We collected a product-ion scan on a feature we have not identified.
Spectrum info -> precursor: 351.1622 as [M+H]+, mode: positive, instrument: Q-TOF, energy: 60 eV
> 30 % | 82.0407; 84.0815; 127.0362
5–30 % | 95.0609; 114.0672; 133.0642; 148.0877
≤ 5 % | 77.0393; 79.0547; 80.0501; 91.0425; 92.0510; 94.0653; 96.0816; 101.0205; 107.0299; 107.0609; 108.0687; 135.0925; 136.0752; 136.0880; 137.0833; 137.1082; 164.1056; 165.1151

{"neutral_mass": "350.1554", "formula": "C17H20F2N4O2", "name": "2-(2,6-difluorophenyl)-1-{2-[3-(methoxymethyl)-1H-1,2,4-triazol-5-yl]piperidin-1-yl}ethan-1-one", "smiles": "O=C(Cc1c(F)cccc1F)N1CCCCC1c1nc(COC)n[nH]1"}
